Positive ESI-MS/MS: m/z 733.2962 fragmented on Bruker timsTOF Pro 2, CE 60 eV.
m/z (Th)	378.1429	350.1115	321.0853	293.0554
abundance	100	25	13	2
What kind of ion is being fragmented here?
[2M+Na]+
Chemical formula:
C19H21N3O4
Fragment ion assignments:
378.1429 C19H21N3NaO4+, 350.1115 C17H17N3NaO4+
Functional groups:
amide, methoxy, benzene ring
What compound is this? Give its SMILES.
COc1ccc(NC(=O)c2coc(C3CCC3)n2)c(C(=O)NC2CC2)c1
